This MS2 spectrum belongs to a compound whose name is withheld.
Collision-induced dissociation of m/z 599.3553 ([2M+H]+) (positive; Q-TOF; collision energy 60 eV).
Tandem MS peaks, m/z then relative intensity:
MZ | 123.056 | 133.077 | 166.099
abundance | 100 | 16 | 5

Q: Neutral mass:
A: 299.1746
Q: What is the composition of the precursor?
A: C32H43N10O2+
Q: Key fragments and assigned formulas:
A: 166.099 C8H12N3O+, 133.077 C8H9N2+, 123.056 C6H7N2O+
Q: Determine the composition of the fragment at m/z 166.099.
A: C8H12N3O+
Q: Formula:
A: C16H21N5O
Q: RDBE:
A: 9
Q: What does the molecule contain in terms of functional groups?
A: amide; tertiary amine; pyridine; piperazine; pyrazole
Q: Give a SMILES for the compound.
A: Cc1nn(C)cc1C(=O)N1CCN(Cc2ccncc2)CC1
